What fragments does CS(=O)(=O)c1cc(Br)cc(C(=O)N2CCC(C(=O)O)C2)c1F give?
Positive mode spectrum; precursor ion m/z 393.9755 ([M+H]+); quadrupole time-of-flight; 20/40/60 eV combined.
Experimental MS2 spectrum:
m/e | intensity (%) | assignment
--- | --- | ---
171.932 | 13 | C6H2BrF+
199.927 | 22 | C7H2BrFO+
278.913 | 100 | C8H5BrFO3S+
347.968 | 4 | C12H12BrFNO3S+
375.966 | 27 | C13H12BrFNO4S+
393.975 | 34 | C13H14BrFNO5S+
Collision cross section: 180.5
